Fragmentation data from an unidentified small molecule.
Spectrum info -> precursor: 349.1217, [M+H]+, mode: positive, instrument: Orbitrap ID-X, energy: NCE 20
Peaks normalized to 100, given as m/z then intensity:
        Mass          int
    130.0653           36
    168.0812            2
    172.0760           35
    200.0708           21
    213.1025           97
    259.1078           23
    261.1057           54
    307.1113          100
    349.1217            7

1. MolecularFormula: C17H20N2O4S
2. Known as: EiM08-11071
3. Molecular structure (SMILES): c1cccc2c1c(C(C)=O)cn2CC(=O)NC(CCSC)C(=O)O
